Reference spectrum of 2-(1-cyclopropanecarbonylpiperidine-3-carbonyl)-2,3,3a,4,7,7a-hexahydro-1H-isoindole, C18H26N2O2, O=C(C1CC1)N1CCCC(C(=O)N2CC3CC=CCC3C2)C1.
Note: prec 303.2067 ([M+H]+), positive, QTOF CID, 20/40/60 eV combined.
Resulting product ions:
strong (>30%): 84.081 [C5H10N+] 303.207 [C18H27N2O2+]
medium (5-30%): 112.076 [C6H10NO+] 124.113 [C8H14N+] 152.108 [C9H14NO+] 180.102 [C10H14NO2+] 206.155 [C13H20NO+] 235.181 [C14H23N2O+]
weak (<5%): 69.034 [C4H5O+] 95.086 [C7H11+] 136.113 [C9H14N+]
CCS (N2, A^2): 173.9
